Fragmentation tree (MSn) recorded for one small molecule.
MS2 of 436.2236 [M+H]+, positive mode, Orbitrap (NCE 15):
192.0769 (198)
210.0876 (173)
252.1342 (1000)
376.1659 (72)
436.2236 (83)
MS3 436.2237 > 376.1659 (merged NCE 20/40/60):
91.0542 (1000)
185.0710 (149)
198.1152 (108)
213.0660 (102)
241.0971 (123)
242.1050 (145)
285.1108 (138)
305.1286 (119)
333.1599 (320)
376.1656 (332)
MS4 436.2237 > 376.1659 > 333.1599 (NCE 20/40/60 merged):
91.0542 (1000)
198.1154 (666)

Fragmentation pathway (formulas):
C25H30N3O4+ -(C3H8O)-> C22H22N3O3+ -(CHNO)-> C21H21N2O2+
Which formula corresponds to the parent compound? C25H29N3O4
What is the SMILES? CC(C)OCCCN1CC2=C(C1=O)C(c1ccc(OCc3ccccc3)cc1)NC(=O)N2
